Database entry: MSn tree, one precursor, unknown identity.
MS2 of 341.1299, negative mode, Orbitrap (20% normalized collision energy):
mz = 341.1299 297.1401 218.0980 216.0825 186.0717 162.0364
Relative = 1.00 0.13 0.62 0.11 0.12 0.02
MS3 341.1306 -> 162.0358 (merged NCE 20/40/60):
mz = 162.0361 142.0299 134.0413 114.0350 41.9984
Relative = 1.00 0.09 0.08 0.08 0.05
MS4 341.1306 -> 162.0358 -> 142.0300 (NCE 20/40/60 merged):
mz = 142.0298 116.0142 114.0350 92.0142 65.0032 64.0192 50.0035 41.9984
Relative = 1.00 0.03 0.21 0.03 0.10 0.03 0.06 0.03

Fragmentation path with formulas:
C19H18FN2O3- -(C10H13NO2)-> C9H5FNO- -(FH)-> C9H4NO-
1. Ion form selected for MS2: [M-H]-
2. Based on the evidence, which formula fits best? C19H19FN2O3
3. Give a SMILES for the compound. C(=O)(c1cccc(C(=O)O)n1)N1CCCCC1Cc1ccc(F)cc1
